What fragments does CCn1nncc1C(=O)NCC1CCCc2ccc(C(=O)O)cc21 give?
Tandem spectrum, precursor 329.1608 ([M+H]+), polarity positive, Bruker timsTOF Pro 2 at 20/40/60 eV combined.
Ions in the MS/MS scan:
117.0705 (25) 128.0624 (38) 129.0699 (30) 145.1013 (26) 238.1134 (27) 255.1135 (33) 311.1509 (78) 329.1614 (100)
CCS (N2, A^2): 176.9
